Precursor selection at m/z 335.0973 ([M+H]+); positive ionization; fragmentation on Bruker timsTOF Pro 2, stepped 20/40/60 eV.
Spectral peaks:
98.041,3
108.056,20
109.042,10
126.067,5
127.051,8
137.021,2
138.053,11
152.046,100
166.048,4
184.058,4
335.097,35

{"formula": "C12H13F3N4O4", "smiles": "COc1nccc(NC(=O)N2CC(C(=O)O)C(C(F)(F)F)C2)n1"}
